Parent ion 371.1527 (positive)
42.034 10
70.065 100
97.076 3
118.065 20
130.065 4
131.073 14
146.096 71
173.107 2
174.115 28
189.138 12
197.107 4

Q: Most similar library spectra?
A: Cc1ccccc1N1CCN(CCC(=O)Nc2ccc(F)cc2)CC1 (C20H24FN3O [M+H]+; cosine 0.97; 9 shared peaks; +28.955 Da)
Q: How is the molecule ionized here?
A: [M+H]+
Q: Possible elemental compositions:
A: C14H23ClN8S (-0.2 ppm), C16H26ClF3N2S (-0.8 ppm), C19H22N4O2S (-2.5 ppm), C19H19FN4O3 (+3.5 ppm), C14H25F3N4S2 (-5.0 ppm); 45 CHNOPSFCl formulas within 5 ppm
Q: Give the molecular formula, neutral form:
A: C19H22N4O2S
Q: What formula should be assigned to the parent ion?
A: C19H23N4O2S+
Q: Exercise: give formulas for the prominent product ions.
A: 197.107 C13H13N2+, 189.138 C12H17N2+, 174.115 C11H14N2+, 146.096 C10H12N+, 131.073 C9H9N+, 118.065 C8H8N+, 70.065 C4H8N+, 42.034 C2H4N+
Q: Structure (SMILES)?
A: Cc1ccccc1N1CCN(CC2=NS(=O)(=O)c3ccccc3N2)CC1
Q: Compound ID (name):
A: 3-{[4-(2-methylphenyl)piperazin-1-yl]methyl}-2H-1lambda6,2,4-benzothiadiazine-1,1-dione
Q: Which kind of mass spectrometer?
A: Orbitrap ID-X
Q: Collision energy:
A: NCE 60%
